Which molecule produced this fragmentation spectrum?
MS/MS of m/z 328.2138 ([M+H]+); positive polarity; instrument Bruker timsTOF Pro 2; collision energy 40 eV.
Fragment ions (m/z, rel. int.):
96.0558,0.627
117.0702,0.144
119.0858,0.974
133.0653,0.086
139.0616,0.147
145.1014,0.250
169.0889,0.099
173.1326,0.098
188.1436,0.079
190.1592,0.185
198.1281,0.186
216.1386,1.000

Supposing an [M+H]+ ion, M works out to 328.2138 - 1.0073 = 327.2065 Da.
Of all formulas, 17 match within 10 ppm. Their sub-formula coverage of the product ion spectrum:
C15H26FN5O2 -1.6 ppm, 69%
C18H25N5O +1.9 ppm, 100%
C16H30N3O2P -3.2 ppm, 66%
C15H29N5OS -8.4 ppm, 67%
C18H25N5O is favoured by the fragmentation data (+1.9 ppm; RDBE 9).
Fragment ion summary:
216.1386 C14H18NO+, loss of C4H8N4
198.1281 C14H16N+, loss of C4H10N4O
190.1592 C13H20N+, loss of C5H6N4O
169.0889 C12H11N+, loss of C6H15N4O
145.1014 C11H13+, loss of C7H13N5O
139.0616 C5H7N4O+, loss of C13H19N
119.0858 C9H11+, loss of C9H15N5O
117.0702 C9H9+, loss of C9H17N5O
96.0558 C4H6N3+, loss of C14H20N2O
Proposed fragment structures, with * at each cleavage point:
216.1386 *C(=O)N1CCCC(c2ccc(CC)cc2)C1
190.1592 *N1CCCC(c2ccc(CC)cc2)C1
139.0616 *C(=O)NCc1ncn(C)n1
119.0858 *C(*)c1ccc(CC)cc1
Assigned: 3-(4-ethylphenyl)-N-[(1-methyl-1H-1,2,4-triazol-3-yl)methyl]piperidine-1-carboxamide / C18H25N5O / CCc1ccc(C2CCCN(C(=O)NCc3ncn(C)n3)C2)cc1
